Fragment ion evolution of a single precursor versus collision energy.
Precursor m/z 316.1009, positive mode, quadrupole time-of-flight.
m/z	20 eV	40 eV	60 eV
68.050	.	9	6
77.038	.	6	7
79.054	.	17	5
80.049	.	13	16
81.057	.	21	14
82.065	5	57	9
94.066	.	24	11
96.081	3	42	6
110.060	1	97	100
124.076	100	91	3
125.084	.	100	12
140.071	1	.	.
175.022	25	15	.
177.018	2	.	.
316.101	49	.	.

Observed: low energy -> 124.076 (C7H10NO+) base peak; high energy -> 110.060 (C6H8NO+) base peak.
Q: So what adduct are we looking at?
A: [M+H]+
Q: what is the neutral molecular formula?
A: C17H17NO3S
Q: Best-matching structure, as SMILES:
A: CC(C)c1cnc(CS(=O)(=O)c2ccc3ccccc3c2)o1
Q: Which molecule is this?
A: 2-[(naphthalene-2-sulfonyl)methyl]-5-(propan-2-yl)-1,3-oxazole
